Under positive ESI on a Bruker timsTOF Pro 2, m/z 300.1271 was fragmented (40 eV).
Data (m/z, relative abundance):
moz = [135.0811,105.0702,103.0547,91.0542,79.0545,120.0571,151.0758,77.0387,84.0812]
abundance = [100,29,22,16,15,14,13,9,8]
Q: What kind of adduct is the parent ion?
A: [M+H]+
Q: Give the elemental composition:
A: C14H21NO4S
Q: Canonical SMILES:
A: COc1cc(C)c(S(=O)(=O)NCC2CCCO2)cc1C
